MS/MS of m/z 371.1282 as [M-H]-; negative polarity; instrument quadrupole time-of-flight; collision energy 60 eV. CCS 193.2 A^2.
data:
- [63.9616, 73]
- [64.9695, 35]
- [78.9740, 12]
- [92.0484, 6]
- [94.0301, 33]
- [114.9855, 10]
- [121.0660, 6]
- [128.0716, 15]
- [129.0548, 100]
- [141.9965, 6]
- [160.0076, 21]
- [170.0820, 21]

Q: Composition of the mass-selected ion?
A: C16H23N2O6S-
Q: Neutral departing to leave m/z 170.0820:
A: C8H11NO3S
Q: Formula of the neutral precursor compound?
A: C16H24N2O6S
Q: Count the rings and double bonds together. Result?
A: 6
Q: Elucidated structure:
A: O=C(C1CCOCC1)N1CCOC(CS(=O)(=O)NCc2ccco2)C1
Q: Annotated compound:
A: N-[(furan-2-yl)methyl]-1-[4-(oxane-4-carbonyl)morpholin-2-yl]methanesulfonamide
